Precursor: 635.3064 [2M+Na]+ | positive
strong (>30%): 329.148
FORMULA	C16H22N2O4
INSTRUMENT	Bruker timsTOF Pro 2
COLLISION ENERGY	40 eV
CCS	247.8
